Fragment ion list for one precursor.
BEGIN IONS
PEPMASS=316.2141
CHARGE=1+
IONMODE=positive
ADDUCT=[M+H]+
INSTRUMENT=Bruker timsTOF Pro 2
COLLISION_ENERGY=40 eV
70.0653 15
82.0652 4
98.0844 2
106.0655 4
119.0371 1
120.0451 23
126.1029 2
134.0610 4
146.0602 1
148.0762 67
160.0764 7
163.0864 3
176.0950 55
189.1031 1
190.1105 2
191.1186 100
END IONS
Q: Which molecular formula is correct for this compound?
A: C17H25N5O
Q: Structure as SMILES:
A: C1CN(c2ccccc2O)CCN1Cc1nnc(C)n1CCC
